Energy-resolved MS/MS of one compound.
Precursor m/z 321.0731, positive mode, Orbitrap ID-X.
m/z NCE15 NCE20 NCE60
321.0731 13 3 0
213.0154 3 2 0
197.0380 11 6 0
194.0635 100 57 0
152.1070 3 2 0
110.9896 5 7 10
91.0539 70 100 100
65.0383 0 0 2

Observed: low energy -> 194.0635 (C10H12NOS+) base peak; high energy -> 91.0539 (C7H7+) base peak.
Precursor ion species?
[M+H]+
Write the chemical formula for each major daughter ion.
194.0635 C10H12NOS+, 110.9896 C5H3OS+, 91.0539 C7H7+
Composition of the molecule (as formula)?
C15H16N2O2S2
SMILES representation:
C(O)CN(Cc1ccccc1)C(=S)NC(=O)c1cccs1
